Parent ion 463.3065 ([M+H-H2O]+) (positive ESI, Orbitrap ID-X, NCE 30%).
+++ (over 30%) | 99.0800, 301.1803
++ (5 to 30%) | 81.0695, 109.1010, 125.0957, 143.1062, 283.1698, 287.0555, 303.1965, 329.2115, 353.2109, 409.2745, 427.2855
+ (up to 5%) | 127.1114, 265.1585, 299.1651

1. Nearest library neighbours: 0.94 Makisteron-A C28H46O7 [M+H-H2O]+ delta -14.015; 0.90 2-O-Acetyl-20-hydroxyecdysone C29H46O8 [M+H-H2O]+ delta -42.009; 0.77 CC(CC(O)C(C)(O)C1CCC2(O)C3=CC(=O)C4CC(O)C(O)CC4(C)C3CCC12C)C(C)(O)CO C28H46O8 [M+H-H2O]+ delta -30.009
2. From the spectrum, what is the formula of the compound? C27H44O7
3. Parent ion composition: C27H43O6+
4. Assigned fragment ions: 409.2745 C27H37O3+; 329.2115 C21H29O3+; 301.1803 C19H25O3+; 283.1698 C19H23O2+; 125.0957 C8H13O+; 109.1010 C8H13+; 99.0800 C6H11O+; 81.0695 C6H9+
5. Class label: Steroids and steroid derivatives / Bile acids, alcohols and derivatives
6. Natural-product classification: Terpenoids; Steroids
7. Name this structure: 20-HYDROXYECDYSONE
8. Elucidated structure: C1=C2C(CCC3(C)C(C(C)(O)C(O)CCC(C)(C)O)CCC23O)C2(C)CC(O)C(O)CC2C1=O
9. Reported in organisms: Rhaponticum carthamoides, Ajuga reptans, Rhaponticum integrifolium and 96 more
